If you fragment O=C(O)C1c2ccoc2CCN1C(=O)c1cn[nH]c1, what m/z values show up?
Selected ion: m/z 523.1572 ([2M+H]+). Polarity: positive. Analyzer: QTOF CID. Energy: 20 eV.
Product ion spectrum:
262.083 (100, C12H12N3O4+), 216.078 (6, C11H10N3O2+), 168.069 (4), 168.065 (5, C8H10NO3+), 150.056 (9, C8H8NO2+), 123.078 (7)
CCS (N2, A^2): 218.1
